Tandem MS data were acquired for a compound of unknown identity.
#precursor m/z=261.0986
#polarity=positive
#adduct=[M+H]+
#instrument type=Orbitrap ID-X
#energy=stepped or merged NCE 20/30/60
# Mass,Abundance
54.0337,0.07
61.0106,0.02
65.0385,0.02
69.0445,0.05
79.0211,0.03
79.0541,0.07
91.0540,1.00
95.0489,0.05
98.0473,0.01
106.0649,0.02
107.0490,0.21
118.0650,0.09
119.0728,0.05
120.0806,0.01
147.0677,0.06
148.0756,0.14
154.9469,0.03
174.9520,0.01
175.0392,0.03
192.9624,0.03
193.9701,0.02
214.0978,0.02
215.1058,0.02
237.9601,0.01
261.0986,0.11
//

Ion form [M+H]+; neutral M computed as 261.0986 - 1.0073 = 260.0913.
How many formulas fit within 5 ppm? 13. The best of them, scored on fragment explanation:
C12H12N4O3 +1.5 ppm, 93%
C9H13FN4O4 -2.9 ppm, 92%
C7H13ClN8O +4.8 ppm, 73%
C10H17N2O4P -4.9 ppm, 89%
Parsimony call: C12H12N4O3 (+1.5 ppm, RDBE 9) beats C9H13FN4O4, which covers the fragments equally but needs more heteroatom kinds.
Annotated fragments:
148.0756 C9H10NO+, loss of C3H3N3O2
147.0677 C9H9NO+, loss of C3H4N3O2
119.0728 C8H9N+, loss of C4H4N3O3
118.0650 C8H8N+, loss of C4H5N3O3
91.0540 C7H7+, loss of C5H6N4O3; benzyl/tropylium
79.0541 C6H7+, loss of C6H6N4O3
69.0445 C3H5N2+, loss of C9H8N2O3
54.0337 C3H4N+, loss of C9H9N3O3
Annotated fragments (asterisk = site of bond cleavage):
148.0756 *CC(=O)NCc1ccccc1
147.0677 *CC(=O)NCc1ccccc1
91.0540 *Cc1ccccc1
79.0541 *c1ccccc1
Thus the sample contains Benznidazole (C12H12N4O3), drawn as c1ccccc1CNC(=O)Cn1ccnc1[N+](=O)[O-].
